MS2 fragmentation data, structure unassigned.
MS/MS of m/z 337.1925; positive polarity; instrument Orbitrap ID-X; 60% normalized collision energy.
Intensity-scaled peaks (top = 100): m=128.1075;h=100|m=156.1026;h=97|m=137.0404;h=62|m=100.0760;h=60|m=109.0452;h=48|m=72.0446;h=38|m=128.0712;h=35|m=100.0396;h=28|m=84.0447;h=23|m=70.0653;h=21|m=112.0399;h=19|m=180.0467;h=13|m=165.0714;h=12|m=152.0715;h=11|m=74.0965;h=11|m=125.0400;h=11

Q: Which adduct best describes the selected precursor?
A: [M+H]+
Q: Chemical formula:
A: C18H25FN2O3
Q: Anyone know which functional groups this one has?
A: amide, benzene ring, pyrrolidine, aryl fluoride
Q: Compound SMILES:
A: CCN(CC)C(=O)CCC(=O)N1CCC(Oc2cccc(F)c2)C1
